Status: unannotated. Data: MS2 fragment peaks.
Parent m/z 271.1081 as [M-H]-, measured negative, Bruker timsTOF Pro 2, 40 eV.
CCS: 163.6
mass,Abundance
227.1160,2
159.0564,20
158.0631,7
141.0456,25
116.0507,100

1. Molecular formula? C15H16N2O3
2. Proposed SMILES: CC(NC(=O)c1cccc2cc[nH]c12)(C(=O)O)C1CC1
